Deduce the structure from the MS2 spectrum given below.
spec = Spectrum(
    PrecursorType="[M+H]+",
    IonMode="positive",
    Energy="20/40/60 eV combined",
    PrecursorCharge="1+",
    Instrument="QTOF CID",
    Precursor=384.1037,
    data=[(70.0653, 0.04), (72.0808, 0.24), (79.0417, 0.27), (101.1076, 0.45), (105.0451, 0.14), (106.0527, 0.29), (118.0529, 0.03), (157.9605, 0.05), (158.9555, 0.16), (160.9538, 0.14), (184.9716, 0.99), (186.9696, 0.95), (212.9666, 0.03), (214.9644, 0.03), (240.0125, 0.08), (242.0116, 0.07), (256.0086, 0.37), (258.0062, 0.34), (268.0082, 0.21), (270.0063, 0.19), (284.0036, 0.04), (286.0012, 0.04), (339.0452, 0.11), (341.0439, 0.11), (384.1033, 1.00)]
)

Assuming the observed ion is [M+H]+, M is 384.1037 - 1.0073 = 383.0964 Da.
Elemental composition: C15H22BrN5O2, +1.9 ppm, RDBE 7.
Fragment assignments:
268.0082 C10H11BrN3O+, loss of C5H12N2O
256.0086 C9H11BrN3O+, loss of C6H12N2O
184.9716 C6H6BrN2+, loss of C9H17N3O2
106.0527 C6H6N2+, loss of C9H17BrN3O2
101.1076 C5H13N2+, loss of C10H10BrN3O2
79.0417 C5H5N+, loss of C10H18BrN4O2
72.0808 C4H10N+, loss of C11H13BrN4O2
Match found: C15H22BrN5O2 / CC1C(=O)N(CCN(C)C)CN1C(=O)C1(n2cc(Br)cn2)CC1
